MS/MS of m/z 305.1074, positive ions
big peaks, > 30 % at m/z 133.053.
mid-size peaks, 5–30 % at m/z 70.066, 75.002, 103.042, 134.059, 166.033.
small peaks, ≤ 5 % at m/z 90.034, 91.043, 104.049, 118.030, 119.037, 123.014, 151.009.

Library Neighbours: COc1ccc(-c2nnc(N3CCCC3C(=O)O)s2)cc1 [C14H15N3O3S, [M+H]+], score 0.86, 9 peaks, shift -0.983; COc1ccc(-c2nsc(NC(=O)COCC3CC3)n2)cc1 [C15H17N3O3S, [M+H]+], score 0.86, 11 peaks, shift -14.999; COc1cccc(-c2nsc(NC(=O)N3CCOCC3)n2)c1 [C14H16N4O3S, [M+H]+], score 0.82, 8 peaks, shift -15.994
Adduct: [M+H]+
Candidate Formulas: C12H10F2N8 (+1.6 ppm), C14H16N4O2S (+2.4 ppm), C12H21N2O3PS (-3.0 ppm), C18H18ClFO (-9.5 ppm); 50 CHNOPSFCl formulas within 10 ppm
Formula: C14H16N4O2S
Fragments: 70.066 C4H8N+
Rdbe: 9
Groups: amide, methoxy, secondary amine, benzene ring
Smiles: COc1ccc(-c2nsc(NC(=O)CNC3CC3)n2)cc1
Instrument: Bruker timsTOF Pro 2
Collision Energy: 60 eV
Ccs: 176.8
